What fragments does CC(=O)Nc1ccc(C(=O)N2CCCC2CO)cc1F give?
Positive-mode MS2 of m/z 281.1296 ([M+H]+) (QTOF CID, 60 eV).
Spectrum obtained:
• 138.0357, 94.1 C7H5FNO+
• 110.0406, 100.0 C6H5FN+
• 90.0342, 40.1 C6H4N+
• 83.0297, 18.7
CCS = 166.2
